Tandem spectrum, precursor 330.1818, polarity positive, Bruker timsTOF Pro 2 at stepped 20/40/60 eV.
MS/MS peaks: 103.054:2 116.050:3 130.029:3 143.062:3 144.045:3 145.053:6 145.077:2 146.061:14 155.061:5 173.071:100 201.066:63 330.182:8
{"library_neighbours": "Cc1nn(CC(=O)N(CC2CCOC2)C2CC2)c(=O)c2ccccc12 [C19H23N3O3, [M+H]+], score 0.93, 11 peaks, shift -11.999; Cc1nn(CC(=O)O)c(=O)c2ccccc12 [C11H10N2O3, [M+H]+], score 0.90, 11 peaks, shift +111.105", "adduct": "[M+H]+", "candidate_formulas": "C11H23N9OS (-0.3 ppm), C18H23N3O3 (+1.8 ppm), C13H23F4N3O2 (+5.7 ppm), C13H29FNO5P (-6.7 ppm); 36 CHNOPSFCl formulas within 10 ppm", "formula": "C18H23N3O3", "groups": "amide, benzene ring", "smiles": "CCN(CC1CCOC1)C(=O)Cn1nc(C)c2ccccc2c1=O"}
